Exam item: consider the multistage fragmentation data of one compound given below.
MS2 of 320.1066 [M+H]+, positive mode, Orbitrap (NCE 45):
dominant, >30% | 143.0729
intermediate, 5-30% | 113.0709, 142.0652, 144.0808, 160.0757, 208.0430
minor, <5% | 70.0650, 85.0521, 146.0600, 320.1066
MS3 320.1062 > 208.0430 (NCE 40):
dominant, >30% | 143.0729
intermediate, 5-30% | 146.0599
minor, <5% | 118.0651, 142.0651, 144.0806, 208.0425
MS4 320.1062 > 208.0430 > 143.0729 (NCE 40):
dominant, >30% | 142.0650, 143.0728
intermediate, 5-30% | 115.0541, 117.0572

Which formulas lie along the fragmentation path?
C15H18N3O3S+ -(C5H8N2O)-> C10H10NO2S+ -(HO2S)-> C10H9N+
Formula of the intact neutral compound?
C15H17N3O3S
Annotated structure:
Cc1ccc(S(=O)(=O)N(C)C2CCNC2=O)c2cccnc12
